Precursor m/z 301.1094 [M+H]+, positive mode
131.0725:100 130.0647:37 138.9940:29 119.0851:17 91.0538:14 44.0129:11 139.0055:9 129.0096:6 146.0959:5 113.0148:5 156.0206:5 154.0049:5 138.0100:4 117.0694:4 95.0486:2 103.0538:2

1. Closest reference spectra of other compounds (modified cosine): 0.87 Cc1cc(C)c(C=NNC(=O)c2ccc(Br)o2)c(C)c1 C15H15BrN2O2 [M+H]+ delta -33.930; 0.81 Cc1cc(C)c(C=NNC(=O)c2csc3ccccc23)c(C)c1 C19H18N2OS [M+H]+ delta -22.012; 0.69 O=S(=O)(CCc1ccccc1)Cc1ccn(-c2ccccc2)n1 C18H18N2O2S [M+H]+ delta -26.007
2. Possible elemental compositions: C16H17N2O2P (-2.1 ppm), C17H17ClN2O (-2.7 ppm), C10H16F4N4S (-3.5 ppm); 23 CHNOPSFCl formulas within 5 ppm
3. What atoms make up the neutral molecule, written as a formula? C17H17ClN2O
4. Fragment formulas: 146.0959 C10H12N+; 138.9940 C7H4ClO+; 131.0725 C9H9N+; 130.0647 C9H8N+; 119.0851 C9H11+; 113.0148 C6H6Cl+; 91.0538 C7H7+; 44.0129 CH2NO+
5. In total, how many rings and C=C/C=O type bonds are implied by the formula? 10
6. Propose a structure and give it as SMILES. Cc1cc(C)c(C=NNC(=O)c2cccc(Cl)c2)c(C)c1
7. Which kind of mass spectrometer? Orbitrap ID-X
8. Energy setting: 60% (normalized)
